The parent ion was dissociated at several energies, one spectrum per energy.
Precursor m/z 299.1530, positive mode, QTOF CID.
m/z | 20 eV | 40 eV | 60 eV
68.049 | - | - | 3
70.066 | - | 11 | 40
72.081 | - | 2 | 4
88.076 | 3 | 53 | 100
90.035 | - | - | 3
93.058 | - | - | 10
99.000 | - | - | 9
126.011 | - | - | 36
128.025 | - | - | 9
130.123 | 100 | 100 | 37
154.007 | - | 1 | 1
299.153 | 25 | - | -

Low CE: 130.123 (C7H16NO+) most intense. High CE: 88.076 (C4H10NO+) most intense.
Adduct	[M+H]+
Formula	C15H23ClN2O2
Smiles	CC(O)CN(CCC(=O)Nc1ccccc1Cl)C(C)C
